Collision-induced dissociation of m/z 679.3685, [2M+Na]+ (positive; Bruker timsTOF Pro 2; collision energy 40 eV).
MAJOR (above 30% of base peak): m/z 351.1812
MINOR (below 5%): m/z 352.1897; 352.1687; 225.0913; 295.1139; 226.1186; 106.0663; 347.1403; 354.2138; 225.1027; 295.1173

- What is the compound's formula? C18H24N4O2
- Canonical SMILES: Cc1ccc(C(=O)NC2CC2)cc1NCc1nc(CC(C)C)no1
